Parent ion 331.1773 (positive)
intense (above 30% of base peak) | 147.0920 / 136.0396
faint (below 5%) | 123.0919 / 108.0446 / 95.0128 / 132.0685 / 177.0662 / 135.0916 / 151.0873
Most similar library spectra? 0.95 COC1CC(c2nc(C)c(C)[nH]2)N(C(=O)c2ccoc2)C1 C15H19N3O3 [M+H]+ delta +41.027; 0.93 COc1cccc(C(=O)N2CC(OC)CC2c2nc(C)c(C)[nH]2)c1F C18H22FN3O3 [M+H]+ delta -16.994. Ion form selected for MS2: [M+H]+. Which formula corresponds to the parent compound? C17H22N4O3. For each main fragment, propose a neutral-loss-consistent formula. 147.0920 C9H11N2+, 136.0396 C7H6NO2+, 123.0919 C7H11N2+. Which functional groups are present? amide; methoxy; pyridine; pyrrolidine; imidazole. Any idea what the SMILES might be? COc1ccc(C(=O)N2CC(OC)CC2c2nc(C)c(C)[nH]2)cn1. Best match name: 5-[(2S,4R)-2-(4,5-dimethyl-1H-imidazol-2-yl)-4-methoxypyrrolidine-1-carbonyl]-2-methoxypyridine. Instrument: Bruker timsTOF Pro 2. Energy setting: 40 eV. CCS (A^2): 183.5.
